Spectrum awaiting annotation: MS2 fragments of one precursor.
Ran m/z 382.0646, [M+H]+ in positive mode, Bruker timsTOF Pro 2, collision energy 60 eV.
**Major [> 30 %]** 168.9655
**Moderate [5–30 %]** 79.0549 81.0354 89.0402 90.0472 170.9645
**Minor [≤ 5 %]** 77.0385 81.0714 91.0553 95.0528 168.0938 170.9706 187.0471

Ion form [M+H]+; neutral M computed as 382.0646 - 1.0073 = 381.0573.
Allowing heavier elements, C17H20BrNO4 fits at -0.6 ppm (RDBE 8).
Reading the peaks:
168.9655 C7H6Br+, loss of C10H15NO4
90.0472 C7H6+, loss of C10H15BrNO4
89.0402 C7H5+, loss of C10H16BrNO4
81.0714 C6H9+, loss of C11H12BrNO4
81.0354 C5H5O+, loss of C12H16BrNO3
79.0549 C6H7+, loss of C11H14BrNO4
Proposed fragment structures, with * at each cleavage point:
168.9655 *Cc1cccc(Br)c1
90.0472 *Cc1cccc(*)c1
89.0402 *Cc1cccc(*)c1
81.0354 *CC1CCC(*)O1
It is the C17H20BrNO4 compound drawn as OC(=O)CCN(Cc1cccc(Br)c1)C(=O)C1CC2CCC1O2.
